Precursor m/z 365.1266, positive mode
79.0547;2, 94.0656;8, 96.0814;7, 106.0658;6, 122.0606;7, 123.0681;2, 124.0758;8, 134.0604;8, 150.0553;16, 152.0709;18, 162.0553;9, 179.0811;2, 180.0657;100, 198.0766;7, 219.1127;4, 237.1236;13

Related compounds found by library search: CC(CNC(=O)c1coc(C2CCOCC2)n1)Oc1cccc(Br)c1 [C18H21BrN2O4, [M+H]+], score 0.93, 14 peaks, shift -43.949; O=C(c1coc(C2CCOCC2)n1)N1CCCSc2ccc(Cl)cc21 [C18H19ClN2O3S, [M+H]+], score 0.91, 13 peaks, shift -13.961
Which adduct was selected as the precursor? [M+H]+
Neutral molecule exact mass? 364.1190
Determine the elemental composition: C18H21ClN2O4
Rings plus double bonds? 9
Proposed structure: CC(CNC(=O)c1coc(C2CCOCC2)n1)Oc1ccc(Cl)cc1
Compound: N-[2-(4-chlorophenoxy)propyl]-2-(oxan-4-yl)-1,3-oxazole-4-carboxamide
Instrument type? Bruker timsTOF Pro 2
Energy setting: 40 eV
Collision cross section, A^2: 195.4
